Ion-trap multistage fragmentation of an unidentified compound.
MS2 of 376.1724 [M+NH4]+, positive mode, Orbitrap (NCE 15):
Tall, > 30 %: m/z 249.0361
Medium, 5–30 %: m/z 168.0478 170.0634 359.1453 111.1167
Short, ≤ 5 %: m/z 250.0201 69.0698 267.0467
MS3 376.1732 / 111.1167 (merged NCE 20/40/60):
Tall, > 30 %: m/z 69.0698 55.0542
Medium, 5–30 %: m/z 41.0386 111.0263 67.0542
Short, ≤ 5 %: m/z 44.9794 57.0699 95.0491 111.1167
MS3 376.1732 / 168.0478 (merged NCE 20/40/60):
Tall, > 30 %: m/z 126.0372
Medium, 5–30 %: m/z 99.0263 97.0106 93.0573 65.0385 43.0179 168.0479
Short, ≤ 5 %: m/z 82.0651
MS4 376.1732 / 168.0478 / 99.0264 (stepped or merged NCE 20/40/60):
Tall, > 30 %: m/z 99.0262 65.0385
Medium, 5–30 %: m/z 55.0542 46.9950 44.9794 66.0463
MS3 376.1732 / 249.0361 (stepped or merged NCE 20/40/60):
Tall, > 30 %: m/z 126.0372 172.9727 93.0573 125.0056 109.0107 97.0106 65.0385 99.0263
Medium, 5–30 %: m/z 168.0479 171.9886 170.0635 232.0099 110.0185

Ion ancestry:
C16H30N3O3S2+, minus C8H15N3O3S2 gives C8H15+
C16H30N3O3S2+, minus C8H20N2O2S gives C8H10NOS+, minus C3H3NO gives C5H7S+
C16H30N3O3S2+, minus C8H17N gives C8H13N2O3S2+
Top-ranked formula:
C16H26N2O3S2
SMILES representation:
CC(=O)NCCc1ccc(S(=O)(=O)NC2CCCCCCC2)s1
